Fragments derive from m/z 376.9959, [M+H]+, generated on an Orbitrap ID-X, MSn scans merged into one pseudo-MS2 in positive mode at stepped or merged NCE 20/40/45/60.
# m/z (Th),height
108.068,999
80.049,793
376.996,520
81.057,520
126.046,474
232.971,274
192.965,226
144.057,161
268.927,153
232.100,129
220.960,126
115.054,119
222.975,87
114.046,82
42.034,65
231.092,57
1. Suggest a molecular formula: C16H13BrN2O2S
2. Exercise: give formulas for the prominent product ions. 126.046 C10H6+; 108.068 C6H8N2+; 80.049 C5H6N+
3. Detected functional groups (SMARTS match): sulfonamide; benzene ring; pyridine; aryl bromide
4. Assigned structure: Cc1cccc(NS(=O)(=O)c2ccc(Br)c3ccccc23)n1
